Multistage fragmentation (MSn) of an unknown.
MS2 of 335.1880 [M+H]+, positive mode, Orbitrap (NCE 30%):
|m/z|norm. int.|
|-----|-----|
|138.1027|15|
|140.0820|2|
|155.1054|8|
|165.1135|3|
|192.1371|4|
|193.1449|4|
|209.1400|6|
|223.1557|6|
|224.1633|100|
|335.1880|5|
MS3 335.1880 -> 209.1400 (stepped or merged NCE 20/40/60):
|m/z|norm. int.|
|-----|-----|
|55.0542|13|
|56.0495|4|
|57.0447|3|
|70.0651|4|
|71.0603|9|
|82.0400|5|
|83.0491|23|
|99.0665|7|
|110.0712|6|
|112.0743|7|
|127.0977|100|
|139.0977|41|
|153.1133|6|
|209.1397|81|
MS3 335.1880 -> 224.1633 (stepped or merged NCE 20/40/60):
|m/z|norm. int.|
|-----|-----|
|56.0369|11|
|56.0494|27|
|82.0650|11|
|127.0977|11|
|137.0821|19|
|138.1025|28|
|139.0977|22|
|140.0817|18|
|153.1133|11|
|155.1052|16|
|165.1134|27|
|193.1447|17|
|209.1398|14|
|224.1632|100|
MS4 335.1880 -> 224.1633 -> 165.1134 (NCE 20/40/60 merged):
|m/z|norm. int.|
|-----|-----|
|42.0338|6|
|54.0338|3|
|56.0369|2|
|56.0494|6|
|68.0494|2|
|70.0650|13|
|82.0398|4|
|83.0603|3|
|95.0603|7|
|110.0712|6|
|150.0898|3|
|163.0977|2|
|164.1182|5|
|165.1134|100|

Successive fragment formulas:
C17H24FN4O2+ -(C7H7FO)-> C10H17N4O+
1. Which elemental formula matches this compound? C17H23FN4O2
2. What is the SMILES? COC1CCN(c2nnc(C(C)Oc3ccccc3F)n2C)CC1
